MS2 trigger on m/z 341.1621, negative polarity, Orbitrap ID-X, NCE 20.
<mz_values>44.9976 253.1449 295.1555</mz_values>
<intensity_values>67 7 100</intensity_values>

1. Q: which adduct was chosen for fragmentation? [M+HCOO]-
2. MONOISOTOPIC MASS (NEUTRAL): 296.1637
3. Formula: C17H20N4O
4. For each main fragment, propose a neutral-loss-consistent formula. 295.1555 C17H19N4O-, 253.1449 C15H17N4-
5. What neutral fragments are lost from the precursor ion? CH2O2 (formic acid from the adduct) to 295.1555
6. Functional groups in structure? amide, benzene ring, piperidine, pyrimidine
7. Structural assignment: CC(=O)N1CCC(Nc2cc(-c3ccccc3)ncn2)CC1
